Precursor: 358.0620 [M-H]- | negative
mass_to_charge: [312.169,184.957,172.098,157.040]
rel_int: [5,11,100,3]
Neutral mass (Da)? 359.0691. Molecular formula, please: C16H19Cl2NO4. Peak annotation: 184.957 C8H3Cl2O-, 172.098 C8H14NO3-. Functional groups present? carboxylic acid; amide; benzene ring; aryl chloride. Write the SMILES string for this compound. O=C(O)CCN(C(=O)Cc1ccc(Cl)cc1Cl)C1CCOCC1. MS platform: Bruker timsTOF Pro 2. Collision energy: 20 eV. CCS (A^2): 194.2.
